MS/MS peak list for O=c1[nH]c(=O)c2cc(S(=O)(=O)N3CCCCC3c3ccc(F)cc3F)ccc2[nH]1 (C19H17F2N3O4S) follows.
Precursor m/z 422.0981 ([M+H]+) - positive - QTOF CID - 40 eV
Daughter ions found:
mz, I(rel), ion
106.0292, 6, 
127.0356, 28, C7H5F2+
133.0408, 4, 
134.0241, 10, 
153.0512, 8, C9H7F2+
161.0348, 100, C8H5N2O2+
177.0297, 43, 
181.0828, 4, C11H11F2+
198.1092, 20, C11H14F2N+
224.9969, 49, C8H5N2O4S+
CCS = 183.6
